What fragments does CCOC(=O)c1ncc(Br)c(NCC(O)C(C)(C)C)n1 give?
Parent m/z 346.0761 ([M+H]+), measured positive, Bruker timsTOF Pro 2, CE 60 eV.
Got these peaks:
83.0868 Th / 0.08
107.0485 Th / 0.06
117.9298 Th / 0.09
119.9452 Th / 0.04
129.9294 Th / 0.41
131.9451 Th / 0.13
144.9399 Th / 0.32
146.9559 Th / 0.07
147.9403 Th / 0.18
156.9404 Th / 0.54
158.9561 Th / 0.10
171.9516 Th / 0.49
172.9359 Th / 0.42
172.9714 Th / 0.07
173.9668 Th / 0.07
183.9514 Th / 1.00
185.9675 Th / 0.23
189.9619 Th / 0.05
197.9675 Th / 0.16
199.9829 Th / 0.05
Collision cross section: 173.2
